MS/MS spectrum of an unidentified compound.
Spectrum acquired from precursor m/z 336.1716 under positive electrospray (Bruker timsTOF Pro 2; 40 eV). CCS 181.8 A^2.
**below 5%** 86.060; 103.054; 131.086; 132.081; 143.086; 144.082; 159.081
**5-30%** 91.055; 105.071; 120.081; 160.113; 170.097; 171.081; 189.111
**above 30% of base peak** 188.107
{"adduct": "[M+H]+", "formula": "C20H21N3O2", "groups": "lactam; secondary amine; benzene ring", "smiles": "C1CCN(CC(NCc2nc3ccccc3o2)c2ccccc2)C1=O"}
